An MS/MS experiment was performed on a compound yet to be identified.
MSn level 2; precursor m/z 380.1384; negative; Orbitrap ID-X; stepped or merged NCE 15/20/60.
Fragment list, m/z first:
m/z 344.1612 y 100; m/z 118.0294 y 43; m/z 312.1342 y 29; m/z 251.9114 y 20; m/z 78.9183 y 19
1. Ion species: [M+Cl]-
2. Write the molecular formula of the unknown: C18H23N3O4
3. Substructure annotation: ester; amide; phenol; methoxy; benzene ring; pyrazole
4. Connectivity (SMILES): CCC(CC)n1nccc1C(=O)NC(C(=O)OC)c1cccc(O)c1
